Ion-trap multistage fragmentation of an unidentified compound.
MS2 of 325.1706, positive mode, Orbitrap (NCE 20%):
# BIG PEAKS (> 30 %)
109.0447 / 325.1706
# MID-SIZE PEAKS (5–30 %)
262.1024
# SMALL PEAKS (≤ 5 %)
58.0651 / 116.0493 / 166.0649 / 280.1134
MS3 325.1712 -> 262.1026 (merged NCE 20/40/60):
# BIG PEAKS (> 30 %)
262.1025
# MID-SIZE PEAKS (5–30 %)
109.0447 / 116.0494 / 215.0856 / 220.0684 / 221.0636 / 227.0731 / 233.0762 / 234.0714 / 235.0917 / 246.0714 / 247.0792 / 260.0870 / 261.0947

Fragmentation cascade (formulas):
C20H22FN2O+ -(C2H9NO)-> C18H13FN+
Precursor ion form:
[M+H]+
What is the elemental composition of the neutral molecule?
C20H21FN2O
State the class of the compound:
Phenylbutylamines
2D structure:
c1(C#N)ccc2c(c1)COC2(CCCN(C)C)c1ccc(F)cc1
Compound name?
Escitalopram
